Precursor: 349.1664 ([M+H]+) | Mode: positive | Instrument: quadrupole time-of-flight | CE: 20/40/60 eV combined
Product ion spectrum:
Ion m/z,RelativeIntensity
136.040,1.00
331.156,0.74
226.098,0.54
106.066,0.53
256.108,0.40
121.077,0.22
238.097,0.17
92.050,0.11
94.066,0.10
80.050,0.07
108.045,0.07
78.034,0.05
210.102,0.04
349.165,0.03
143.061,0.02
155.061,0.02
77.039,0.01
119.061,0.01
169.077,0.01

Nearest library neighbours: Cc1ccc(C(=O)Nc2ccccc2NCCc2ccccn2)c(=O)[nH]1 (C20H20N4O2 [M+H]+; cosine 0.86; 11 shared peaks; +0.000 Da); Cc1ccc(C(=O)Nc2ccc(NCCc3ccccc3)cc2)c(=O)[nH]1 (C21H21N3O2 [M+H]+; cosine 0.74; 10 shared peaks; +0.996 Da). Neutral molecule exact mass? 348.1586. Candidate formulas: C20H20N4O2 (+1.4 ppm), C18H25N2O3P (-3.3 ppm), C16H28O6S (-4.4 ppm), C11H27Cl2FN6O (-4.7 ppm), C12H27ClF2N4OS (+8.3 ppm); 62 CHNOPSFCl formulas within 10 ppm. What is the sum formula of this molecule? C20H20N4O2. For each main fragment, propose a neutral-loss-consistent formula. 331.156 C20H19N4O+; 256.108 C14H14N3O2+; 226.098 C13H12N3O+; 136.040 C7H6NO2+; 106.066 C7H8N+. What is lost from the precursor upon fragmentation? H2O (water) to 331.156. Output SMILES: Cc1cc(=O)c(C(=O)Nc2ccccc2NCCc2ccccn2)c[nH]1.
